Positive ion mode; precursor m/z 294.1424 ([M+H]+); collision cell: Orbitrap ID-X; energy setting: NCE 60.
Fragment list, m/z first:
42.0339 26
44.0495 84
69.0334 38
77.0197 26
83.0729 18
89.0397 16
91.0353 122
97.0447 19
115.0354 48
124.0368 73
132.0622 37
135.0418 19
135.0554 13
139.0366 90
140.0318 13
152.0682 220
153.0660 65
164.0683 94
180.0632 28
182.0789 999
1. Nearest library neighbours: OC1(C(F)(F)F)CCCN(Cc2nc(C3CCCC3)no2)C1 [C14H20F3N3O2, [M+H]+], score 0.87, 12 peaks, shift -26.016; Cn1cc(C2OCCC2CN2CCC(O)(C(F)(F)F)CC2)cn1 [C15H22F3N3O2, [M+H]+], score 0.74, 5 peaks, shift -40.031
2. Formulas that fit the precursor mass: C12H18F3N3O2 (0.0 ppm), C13H22F2NO2P (-1.7 ppm), C15H17F2N3O (+3.9 ppm), C8H20N7O3P (-4.8 ppm); 11 CHNOPSFCl formulas within 5 ppm
3. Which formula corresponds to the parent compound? C12H18F3N3O2
4. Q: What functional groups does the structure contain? alcohol; tertiary amine; piperidine; trifluoromethyl
5. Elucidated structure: CCCc1nc(CN2CCCC(O)(C(F)(F)F)C2)no1
